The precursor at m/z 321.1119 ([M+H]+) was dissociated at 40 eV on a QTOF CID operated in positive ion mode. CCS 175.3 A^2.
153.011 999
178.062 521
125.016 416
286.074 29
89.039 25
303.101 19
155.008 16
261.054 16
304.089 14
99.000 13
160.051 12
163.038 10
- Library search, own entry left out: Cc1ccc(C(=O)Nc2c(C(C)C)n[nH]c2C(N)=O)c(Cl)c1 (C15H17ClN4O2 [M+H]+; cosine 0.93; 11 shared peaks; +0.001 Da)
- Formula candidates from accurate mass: C15H17ClN4O2 (+1.9 ppm), C8H19F3N6S2 (-5.8 ppm), C16H20N2OS2 (+9.1 ppm); 69 CHNOPSFCl formulas within 10 ppm
- What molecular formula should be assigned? C15H17ClN4O2
- Report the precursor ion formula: C15H18ClN4O2+
- Interpreted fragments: 178.062 C8H8N3O2+, 153.011 C8H6ClO+, 125.016 C7H6Cl+
- Contained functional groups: amide, benzene ring, pyrazole, aryl chloride
- Structure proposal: Cc1cc(Cl)ccc1C(=O)Nc1c(C(C)C)n[nH]c1C(N)=O
